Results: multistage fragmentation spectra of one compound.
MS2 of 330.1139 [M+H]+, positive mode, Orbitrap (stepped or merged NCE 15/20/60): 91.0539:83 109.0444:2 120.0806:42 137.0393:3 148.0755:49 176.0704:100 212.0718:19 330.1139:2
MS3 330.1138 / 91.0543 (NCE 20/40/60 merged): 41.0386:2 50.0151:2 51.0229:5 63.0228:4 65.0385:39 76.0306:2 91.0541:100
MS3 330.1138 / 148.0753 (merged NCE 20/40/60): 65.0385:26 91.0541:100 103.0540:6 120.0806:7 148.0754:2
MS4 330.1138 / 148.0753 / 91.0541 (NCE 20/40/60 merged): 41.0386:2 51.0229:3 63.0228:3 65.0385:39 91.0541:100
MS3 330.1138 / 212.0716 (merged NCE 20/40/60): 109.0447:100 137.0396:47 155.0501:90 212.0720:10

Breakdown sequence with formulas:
C18H17FNO4+, minus C11H10FNO4 gives C7H7+
C18H17FNO4+, minus C9H7FO3 gives C9H10NO+, minus C2H3NO gives C7H7+
C18H17FNO4+, minus C8H6O gives C10H11FNO3+
Q: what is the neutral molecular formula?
C18H16FNO4
Deduced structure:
O=C(Cc1ccccc1)NCC(=O)OCC(=O)c1ccc(F)cc1
